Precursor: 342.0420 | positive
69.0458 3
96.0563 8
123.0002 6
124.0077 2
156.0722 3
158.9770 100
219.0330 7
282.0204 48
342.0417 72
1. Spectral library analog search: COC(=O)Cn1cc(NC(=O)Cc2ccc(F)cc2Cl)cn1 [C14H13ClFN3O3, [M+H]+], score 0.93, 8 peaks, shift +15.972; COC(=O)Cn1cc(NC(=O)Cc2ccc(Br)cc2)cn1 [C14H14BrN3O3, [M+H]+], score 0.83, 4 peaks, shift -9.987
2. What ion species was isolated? [M+H]+
3. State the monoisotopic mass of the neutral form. 341.0334
4. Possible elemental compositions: C14H13Cl2N3O3 (+3.9 ppm), C21H11NS2 (+4.2 ppm), C9H11Cl2F2N7O (-6.7 ppm), C19H13Cl2NO (-7.9 ppm), C9H15F4NO4S2 (-9.2 ppm); 107 CHNOPSFCl formulas within 10 ppm
5. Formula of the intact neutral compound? C14H13Cl2N3O3
6. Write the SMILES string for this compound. COC(=O)Cn1cc(NC(=O)Cc2cccc(Cl)c2Cl)cn1
7. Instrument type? Bruker timsTOF Pro 2
8. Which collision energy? stepped 20/40/60 eV
9. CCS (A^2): 179.6
